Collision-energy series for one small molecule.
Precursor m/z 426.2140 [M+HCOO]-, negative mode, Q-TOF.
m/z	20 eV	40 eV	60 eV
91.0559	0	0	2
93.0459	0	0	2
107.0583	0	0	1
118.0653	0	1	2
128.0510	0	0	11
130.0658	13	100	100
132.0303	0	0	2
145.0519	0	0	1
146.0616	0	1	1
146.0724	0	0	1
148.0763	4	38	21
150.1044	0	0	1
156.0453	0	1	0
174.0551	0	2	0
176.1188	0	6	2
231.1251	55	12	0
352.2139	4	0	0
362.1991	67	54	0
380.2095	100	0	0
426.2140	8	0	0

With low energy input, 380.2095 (C21H26N5O2-) is the prominent product ion; with high energy input, 130.0658 (C9H8N-) is.
MolecularFormula: C21H27N5O2
Structure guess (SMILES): CN1CCN(c2ncccc2CNC(=O)NC2c3ccccc3CC2O)CC1
